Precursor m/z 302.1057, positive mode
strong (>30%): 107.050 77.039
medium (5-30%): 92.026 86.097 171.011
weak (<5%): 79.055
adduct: [M+H]+
neutral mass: 301.0984
formula: C13H19NO5S
smiles: C(=O)(O)CN(CC(C)C)S(=O)(=O)c1cccc(OC)c1
instrument: Bruker timsTOF Pro 2
collision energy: 40 eV
ccs: 161.1
